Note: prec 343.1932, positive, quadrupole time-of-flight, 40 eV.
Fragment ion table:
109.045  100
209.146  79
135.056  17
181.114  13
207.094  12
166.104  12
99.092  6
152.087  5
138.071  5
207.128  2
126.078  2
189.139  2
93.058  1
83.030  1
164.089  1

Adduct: [M+H]+
Formula: C19H23FN4O
Name: 4-[(2-fluorophenyl)methyl]-N-[(pyridin-3-yl)methyl]-1,4-diazepane-1-carboxamide
Smiles: O=C(NCc1cccnc1)N1CCCN(Cc2ccccc2F)CC1
